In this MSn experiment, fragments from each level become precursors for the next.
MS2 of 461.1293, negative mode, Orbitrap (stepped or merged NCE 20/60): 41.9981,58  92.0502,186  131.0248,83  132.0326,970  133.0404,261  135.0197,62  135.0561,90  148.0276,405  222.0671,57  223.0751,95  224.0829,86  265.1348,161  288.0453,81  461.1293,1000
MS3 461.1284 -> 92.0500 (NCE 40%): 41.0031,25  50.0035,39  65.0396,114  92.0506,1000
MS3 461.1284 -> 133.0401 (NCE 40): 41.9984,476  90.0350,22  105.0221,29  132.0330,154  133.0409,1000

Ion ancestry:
C24H21N4O4S- -(C18H15N3O4S)-> C6H6N-
C24H21N4O4S- -(C17H16N2O3S)-> C7H5N2O-
1. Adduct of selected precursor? [M-H]-
2. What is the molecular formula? C24H22N4O4S
3. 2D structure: O=C(NCc1ccc2c(c1)CCC2)c1ccc(NS(=O)(=O)c2ccc3[nH]c(=O)[nH]c3c2)cc1
